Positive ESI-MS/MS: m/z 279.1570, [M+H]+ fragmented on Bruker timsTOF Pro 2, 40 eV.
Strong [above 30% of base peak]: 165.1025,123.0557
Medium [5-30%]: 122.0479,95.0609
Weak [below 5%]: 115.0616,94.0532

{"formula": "C12H18N6O2", "smiles": "CCCn1nc(C)c(C(=O)Nc2n[nH]c(OC)n2)c1C"}
